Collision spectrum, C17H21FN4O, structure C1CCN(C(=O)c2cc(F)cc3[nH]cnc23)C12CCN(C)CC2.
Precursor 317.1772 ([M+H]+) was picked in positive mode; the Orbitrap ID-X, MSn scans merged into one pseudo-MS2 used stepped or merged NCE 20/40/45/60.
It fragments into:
44.0493|11%
55.0542|9%
57.0135|6%
67.0540|9%
81.0135|15%
82.0087|2%
95.0854|24%
98.0401|4%
108.0244|32%
125.0509|3%
126.0350|7%
135.0353|20%
153.0458|11%
163.0302|11%
163.0415|33%
180.0569|8%
181.0408|100%
192.0569|8%
274.1356|11%
317.1774|55%
